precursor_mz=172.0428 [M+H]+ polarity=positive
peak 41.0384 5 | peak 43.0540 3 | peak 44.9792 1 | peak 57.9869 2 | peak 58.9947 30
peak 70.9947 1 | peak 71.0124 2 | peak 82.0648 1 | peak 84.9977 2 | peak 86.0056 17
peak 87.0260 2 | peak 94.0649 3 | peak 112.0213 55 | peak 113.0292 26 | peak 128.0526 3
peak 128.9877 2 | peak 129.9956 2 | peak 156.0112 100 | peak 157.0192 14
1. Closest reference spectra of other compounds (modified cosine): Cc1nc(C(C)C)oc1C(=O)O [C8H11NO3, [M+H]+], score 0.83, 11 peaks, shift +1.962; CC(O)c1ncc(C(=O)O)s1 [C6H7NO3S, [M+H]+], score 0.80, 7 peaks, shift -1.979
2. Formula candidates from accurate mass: C7H9NO2S (+0.7 ppm), C5H3F2N5 (-0.7 ppm)
3. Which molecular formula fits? C7H9NO2S
4. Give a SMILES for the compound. CC(C)c1ncc(C(=O)O)s1
5. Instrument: Orbitrap ID-X
6. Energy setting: 60% (normalized)
